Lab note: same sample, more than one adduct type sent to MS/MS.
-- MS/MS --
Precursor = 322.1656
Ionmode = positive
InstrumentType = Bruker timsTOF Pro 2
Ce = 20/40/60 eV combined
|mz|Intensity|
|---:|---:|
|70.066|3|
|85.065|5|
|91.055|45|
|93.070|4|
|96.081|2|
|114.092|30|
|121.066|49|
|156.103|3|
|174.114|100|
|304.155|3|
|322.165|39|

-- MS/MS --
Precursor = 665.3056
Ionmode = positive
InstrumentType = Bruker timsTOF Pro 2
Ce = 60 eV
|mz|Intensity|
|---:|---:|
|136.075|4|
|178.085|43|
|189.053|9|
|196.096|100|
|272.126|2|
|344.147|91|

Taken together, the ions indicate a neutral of 321.1583 from 322.1656 as [M+H]+, 321.1582 from 665.3056 as [2M+Na]+.
Question: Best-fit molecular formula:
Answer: C17H23NO5
Question: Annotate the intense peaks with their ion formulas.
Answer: from the [2M+Na]+ precursor, 344.147 C17H23NNaO5+, 196.096 C8H15NNaO3+, 189.053 C9H10NaO3+, 178.085 C10H12NO2+, 136.075 C8H10NO+
Question: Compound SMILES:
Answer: COc1ccccc1CC(=O)N(CCC(=O)O)CC1CCCO1
